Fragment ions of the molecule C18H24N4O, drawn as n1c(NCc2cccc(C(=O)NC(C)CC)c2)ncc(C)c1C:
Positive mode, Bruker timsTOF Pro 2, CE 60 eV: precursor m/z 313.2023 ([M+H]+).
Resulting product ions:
dominant [30-100%]: 91.055 [C7H7+]
intermediate [5-30%]: 119.050 [C8H7O+] 106.066 [C7H8N+] 134.061 [C8H8NO+] 77.039 [C6H5+] 107.061 [C6H7N2+] 79.055 [C6H7+] 136.088 [C7H10N3+]
minor [0-5%]: 90.047 [C7H6+] 116.051 [C8H6N+] 89.039 [C7H5+] 80.050 [C5H6N+] 212.118 [C13H14N3+] 118.042 [C6H4N3+]
Ion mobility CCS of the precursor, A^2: 181.3
